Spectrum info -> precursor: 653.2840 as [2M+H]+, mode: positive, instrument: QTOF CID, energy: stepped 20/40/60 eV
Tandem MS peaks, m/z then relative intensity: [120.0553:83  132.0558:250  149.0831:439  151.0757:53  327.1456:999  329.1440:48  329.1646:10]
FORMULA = C17H18N4O3
SMILES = COc1ccc(CC(=O)NCc2nnc3ccccn23)cc1OC
NAME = 2-(3,4-dimethoxyphenyl)-N-({[1,2,4]triazolo[4,3-a]pyridin-3-yl}methyl)acetamide
